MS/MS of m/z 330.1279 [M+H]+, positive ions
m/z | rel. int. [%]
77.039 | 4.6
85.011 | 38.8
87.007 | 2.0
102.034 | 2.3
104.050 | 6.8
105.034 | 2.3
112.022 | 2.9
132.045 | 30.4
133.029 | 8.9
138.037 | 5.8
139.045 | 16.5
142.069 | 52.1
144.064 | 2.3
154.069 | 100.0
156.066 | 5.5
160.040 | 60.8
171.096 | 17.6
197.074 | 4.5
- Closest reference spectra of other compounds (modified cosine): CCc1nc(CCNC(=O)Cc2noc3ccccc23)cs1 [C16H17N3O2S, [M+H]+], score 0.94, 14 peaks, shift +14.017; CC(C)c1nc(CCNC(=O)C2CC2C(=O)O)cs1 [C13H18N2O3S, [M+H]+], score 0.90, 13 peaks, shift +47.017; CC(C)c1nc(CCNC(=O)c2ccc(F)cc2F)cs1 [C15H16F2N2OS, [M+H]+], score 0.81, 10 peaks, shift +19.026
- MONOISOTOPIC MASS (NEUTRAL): 329.1198
- Formula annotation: C17H19N3O2S
- What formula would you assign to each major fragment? 171.096 C8H15N2S+, 160.040 C9H6NO2+, 154.069 C8H12NS+, 142.069 C7H12NS+, 132.045 C8H6NO+
- Are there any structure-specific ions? 77.039 = phenyl
- Anyone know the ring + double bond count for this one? 10
- Anyone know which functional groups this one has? amide; benzene ring; thiazole
- SMILES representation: c12ccccc1onc2CC(=O)NCCc1csc(C(C)C)n1
- Name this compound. 2-(1,2-benzoxazol-3-yl)-N-{2-[2-(propan-2-yl)-1,3-thiazol-4-yl]ethyl}acetamide
- Instrument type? Bruker timsTOF Pro 2
- Energy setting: 40 eV
- CCS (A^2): 178.3
